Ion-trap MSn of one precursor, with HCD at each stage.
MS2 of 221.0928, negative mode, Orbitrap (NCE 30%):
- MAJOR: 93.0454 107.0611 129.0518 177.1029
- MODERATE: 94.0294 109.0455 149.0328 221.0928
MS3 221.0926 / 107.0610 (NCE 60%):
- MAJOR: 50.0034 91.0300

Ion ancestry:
C11H13N2O3-, minus C5H6O3 gives C6H7N2-
ADDUCT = [M-H]-
FORMULA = C11H14N2O3
SMILES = c1(N2CCCC2CO)cc(C(=O)O)ccn1
